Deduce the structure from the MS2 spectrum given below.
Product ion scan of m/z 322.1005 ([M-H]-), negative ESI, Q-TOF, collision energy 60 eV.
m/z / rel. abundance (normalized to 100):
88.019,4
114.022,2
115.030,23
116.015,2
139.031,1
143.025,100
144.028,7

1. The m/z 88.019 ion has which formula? C6H2N-
2. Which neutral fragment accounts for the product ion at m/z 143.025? C10H10FNO
3. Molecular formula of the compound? C18H14FN3O2
4. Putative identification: N-(5-cyano-2-fluorophenyl)-5-oxo-1-phenylpyrrolidine-3-carboxamide
5. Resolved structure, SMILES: N#Cc1ccc(F)c(NC(=O)C2CC(=O)N(c3ccccc3)C2)c1
